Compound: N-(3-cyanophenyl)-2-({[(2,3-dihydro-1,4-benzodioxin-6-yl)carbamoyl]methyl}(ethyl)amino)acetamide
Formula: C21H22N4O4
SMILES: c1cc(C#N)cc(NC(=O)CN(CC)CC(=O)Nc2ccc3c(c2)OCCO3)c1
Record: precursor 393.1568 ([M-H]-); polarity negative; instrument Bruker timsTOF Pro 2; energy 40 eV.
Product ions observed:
(117.0463, 100)(C7H5N2-) (122.0249, 7)(C6H4NO2-) (186.0672, 10)(C10H8N3O-) (219.0765, 2)(C11H11N2O3-)
Ion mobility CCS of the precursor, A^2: 200.9
